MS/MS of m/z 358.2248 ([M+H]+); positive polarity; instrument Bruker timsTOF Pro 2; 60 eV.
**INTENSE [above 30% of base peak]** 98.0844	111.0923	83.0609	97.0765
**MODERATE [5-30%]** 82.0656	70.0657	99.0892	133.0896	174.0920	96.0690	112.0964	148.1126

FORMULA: C19H27N5O2
SMILES: Cc1noc(CN2CCN(CC(=O)Nc3ccccc3C(C)C)CC2)n1
